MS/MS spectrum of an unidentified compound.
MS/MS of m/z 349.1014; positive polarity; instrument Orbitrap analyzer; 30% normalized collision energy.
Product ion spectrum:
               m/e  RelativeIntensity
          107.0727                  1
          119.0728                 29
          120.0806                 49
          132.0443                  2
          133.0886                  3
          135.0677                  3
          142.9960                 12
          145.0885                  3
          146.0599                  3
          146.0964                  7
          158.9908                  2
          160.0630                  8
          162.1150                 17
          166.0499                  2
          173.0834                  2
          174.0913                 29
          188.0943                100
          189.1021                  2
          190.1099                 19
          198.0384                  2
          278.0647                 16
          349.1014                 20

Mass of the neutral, [M+H]+ basis: 349.1014 - 1.0073 = 348.0941 Da
Formula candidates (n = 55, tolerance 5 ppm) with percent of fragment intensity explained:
C17H17FN2O3S -0.8 ppm, 100%
C10H17N6O6P -1.7 ppm, 100%
C11H17ClN6O5 -2.2 ppm, 100%
NOTE: C17H17FN2O3S and C10H17N6O6P tie on coverage -> reporting C17H17FN2O3S (-0.8 ppm, RDBE 10)
Fragment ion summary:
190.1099 C11H14N2O+, loss of C6H4FO2S
188.0943 C11H12N2O+, loss of C6H6FO2S
174.0913 C11H12NO+, loss of C6H6FNO2S
162.1150 C10H14N2+, loss of C7H4FO3S
142.9960 C6H4FOS+, loss of C11H14N2O2
120.0806 C8H10N+, loss of C9H8FNO3S
119.0728 C8H9N+, loss of C9H9FNO3S
Proposed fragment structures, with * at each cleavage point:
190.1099 *NC1CCN(c2ccc(C)cc2)C1=O
188.0943 *NC1CCN(c2ccc(C)cc2)C1=O
174.0913 *C1CCN(c2ccc(C)cc2)C1=O
120.0806 *CN(*)c1ccc(C)cc1
Everything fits 3-FLUORO-N-[1-(4-METHYLPHENYL)-2-OXOPYRROLIDIN-3-YL]BENZENE-1-SULFONAMIDE, C17H17FN2O3S, SMILES Cc1ccc(N2CCC(NS(=O)(=O)c3cccc(F)c3)C2=O)cc1.
